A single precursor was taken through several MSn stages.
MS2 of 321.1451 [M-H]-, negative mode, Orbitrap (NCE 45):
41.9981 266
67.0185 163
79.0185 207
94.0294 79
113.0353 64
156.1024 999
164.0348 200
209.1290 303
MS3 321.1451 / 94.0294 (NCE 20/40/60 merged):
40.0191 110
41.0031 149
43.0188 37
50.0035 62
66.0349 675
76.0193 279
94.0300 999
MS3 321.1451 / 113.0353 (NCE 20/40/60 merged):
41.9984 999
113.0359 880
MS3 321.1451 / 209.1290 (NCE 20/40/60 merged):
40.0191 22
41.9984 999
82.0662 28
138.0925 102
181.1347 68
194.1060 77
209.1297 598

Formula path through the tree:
C16H21N2O5-, minus C11H17NO4 gives C5H4NO-
C16H21N2O5-, minus C12H16O3 gives C4H5N2O2-
C16H21N2O5-, minus C5H4O3 gives C11H17N2O2-
formula: C16H22N2O5
smiles: C(CC(=O)O)C1CCCN(C(=O)C(C)NC(=O)c2ccco2)C1
